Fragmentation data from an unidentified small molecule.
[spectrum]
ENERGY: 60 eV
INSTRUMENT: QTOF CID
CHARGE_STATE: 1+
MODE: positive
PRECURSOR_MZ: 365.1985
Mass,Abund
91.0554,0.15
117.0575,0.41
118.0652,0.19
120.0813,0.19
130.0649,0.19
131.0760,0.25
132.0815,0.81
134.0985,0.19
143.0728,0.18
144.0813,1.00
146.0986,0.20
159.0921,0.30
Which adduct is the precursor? [M+H-CH3OH]+
Assigned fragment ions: 144.0813 C10H10N+; 132.0815 C9H10N+; 117.0575 C8H7N+
Candidate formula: C22H28N4O3
Structure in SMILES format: CCN(Cc1c[nH]c2ccccc12)C(=O)C1CCOC1c1cnn(CCOC)c1
